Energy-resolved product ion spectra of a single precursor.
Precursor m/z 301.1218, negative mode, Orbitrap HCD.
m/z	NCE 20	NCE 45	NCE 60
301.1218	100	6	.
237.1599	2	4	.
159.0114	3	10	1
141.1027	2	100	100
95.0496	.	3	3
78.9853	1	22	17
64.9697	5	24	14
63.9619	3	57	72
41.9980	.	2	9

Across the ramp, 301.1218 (C13H21N2O4S-) is the base peak at the low end and 141.1027 (C7H13N2O-) at the high end.
Adduct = [M-H]-
Formula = C13H22N2O4S
Smiles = O=C(CC1CCS(=O)(=O)C1)NNC(=O)C1CCCCC1
